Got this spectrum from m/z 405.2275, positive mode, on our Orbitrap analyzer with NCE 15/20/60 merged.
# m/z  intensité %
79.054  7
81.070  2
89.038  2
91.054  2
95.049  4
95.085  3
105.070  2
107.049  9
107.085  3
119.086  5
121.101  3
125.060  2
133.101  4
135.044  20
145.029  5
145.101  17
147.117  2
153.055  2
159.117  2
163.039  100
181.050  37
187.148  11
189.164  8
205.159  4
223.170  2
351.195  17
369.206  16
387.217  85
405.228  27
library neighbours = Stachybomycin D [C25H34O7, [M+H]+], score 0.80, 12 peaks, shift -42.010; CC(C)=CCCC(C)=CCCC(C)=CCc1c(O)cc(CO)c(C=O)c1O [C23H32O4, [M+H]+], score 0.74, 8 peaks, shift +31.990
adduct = [M+H]+
formula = C23H32O6
name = Mer NF5003B
smiles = c1(C=O)c(CO)cc(O)c2c1OC1(C2)C(C)CCC2C(C)(C)C(O)C(O)CC21C
main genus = Stachybotrys
